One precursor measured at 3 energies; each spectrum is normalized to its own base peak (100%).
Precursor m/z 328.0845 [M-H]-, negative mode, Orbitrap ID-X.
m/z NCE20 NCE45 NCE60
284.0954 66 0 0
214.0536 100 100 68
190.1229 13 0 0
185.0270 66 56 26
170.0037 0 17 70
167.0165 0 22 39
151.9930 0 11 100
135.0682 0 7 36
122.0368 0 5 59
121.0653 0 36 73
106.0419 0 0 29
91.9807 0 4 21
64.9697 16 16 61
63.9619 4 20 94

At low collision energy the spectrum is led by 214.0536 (C9H12NO3S-); at high energy, 151.9930 (C7H4O2S-) takes over.
1. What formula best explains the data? C14H19NO6S
2. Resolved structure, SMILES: COc1ccc(S(=O)(=O)N(C)C2CCOC2)c(CC(=O)O)c1
